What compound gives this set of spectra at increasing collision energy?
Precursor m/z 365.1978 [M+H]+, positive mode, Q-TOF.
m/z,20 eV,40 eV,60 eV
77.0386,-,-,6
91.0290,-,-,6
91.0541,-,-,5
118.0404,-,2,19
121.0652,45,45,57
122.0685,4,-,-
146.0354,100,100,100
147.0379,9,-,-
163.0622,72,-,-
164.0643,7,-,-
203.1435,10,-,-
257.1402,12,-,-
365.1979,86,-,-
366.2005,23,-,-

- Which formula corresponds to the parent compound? C21H24N4O2
- Report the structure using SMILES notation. COc1ccc(C2(CNC(=O)c3cnn4cccnc34)CCCCC2)cc1
